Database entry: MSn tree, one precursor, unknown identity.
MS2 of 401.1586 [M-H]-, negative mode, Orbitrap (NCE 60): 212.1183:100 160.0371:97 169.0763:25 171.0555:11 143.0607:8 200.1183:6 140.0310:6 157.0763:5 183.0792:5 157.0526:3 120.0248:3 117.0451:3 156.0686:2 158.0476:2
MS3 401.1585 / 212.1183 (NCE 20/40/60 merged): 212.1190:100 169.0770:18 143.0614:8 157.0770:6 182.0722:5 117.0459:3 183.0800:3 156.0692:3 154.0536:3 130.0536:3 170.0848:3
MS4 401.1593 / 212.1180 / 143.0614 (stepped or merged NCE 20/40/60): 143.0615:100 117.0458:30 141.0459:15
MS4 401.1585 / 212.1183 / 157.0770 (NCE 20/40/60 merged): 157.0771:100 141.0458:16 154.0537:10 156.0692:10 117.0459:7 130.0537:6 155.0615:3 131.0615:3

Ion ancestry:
C21H20F3N4O-, minus C8H6F3NO gives C13H14N3-, minus C4H7N gives C9H7N2-
C21H20F3N4O-, minus C8H6F3NO gives C13H14N3-, minus C3H5N gives C10H9N2-
FORMULA	C21H21F3N4O
SMILES	O=C(CN1CCC(c2nc3ccccc3[nH]2)CC1)Nc1ccccc1C(F)(F)F
